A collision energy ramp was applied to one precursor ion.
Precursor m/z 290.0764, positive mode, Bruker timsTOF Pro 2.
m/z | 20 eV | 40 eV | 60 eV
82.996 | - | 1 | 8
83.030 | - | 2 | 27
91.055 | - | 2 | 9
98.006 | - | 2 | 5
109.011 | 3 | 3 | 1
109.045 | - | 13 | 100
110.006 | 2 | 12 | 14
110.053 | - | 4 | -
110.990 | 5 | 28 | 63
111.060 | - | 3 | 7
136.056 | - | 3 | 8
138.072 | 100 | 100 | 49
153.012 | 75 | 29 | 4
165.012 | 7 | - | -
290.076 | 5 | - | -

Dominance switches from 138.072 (C8H9FN+) to 109.045 (C7H6F+) across the collision energy range.
1. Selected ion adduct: [M+H]+
2. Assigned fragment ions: 153.012 C6H5N2OS+; 138.072 C8H9FN+; 109.045 C7H6F+
3. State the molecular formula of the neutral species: C14H12FN3OS
4. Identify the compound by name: 5-fluoro-2-methyl-N-{[5-(thiophen-2-yl)-1,3,4-oxadiazol-2-yl]methyl}aniline
5. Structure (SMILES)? Cc1ccc(F)cc1NCc1nnc(-c2cccs2)o1
